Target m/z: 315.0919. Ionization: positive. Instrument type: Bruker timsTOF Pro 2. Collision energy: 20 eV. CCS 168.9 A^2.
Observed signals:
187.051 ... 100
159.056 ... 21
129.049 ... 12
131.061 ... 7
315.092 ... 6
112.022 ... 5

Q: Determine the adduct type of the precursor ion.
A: [M+H]+
Q: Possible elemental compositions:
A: C23H10N2 (+0.7 ppm), C10H9F3N8O (-1.6 ppm), C15H14N4O2S (+2.8 ppm); 65 CHNOPSFCl formulas within 10 ppm
Q: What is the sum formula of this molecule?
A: C15H14N4O2S
Q: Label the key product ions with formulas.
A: 187.051 C10H7N2O2+; 159.056 C9H7N2O+; 131.061 C8H7N2+; 129.049 C5H9N2S+; 112.022 C5H6NS+
Q: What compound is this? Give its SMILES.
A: Cc1cnc(CNC(=O)Cn2c(=O)cnc3ccccc32)s1
Q: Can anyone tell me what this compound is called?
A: N-[(5-methyl-1,3-thiazol-2-yl)methyl]-2-(2-oxo-1,2-dihydroquinoxalin-1-yl)acetamide
